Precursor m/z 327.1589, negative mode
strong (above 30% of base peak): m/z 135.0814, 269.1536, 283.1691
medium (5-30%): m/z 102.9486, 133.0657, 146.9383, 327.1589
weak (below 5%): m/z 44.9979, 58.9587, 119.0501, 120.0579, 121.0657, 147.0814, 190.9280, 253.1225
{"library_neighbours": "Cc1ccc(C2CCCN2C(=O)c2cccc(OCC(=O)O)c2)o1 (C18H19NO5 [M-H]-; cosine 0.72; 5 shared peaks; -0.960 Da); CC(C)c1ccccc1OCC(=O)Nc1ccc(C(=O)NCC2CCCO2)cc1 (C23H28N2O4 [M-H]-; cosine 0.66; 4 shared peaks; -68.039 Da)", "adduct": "[M-H]-", "formula": "C20H24O4", "smiles": "Cc1cc(OCC(=O)O)cc(C)c1Cc1ccc(O)c(C(C)C)c1", "name": "Sobetirome", "instrument": "Orbitrap ID-X, MSn scans merged into one pseudo-MS2", "collision_energy": "merged NCE 20/30/40/60"}
